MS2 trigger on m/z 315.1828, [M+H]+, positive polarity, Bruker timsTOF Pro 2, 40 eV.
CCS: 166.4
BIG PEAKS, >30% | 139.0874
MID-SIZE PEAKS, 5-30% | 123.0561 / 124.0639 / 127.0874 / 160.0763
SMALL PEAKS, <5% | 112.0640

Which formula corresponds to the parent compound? C17H22N4O2. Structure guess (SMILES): COc1c(CNC2CC(=O)N(c3ccccc3)C2)c(C)nn1C.
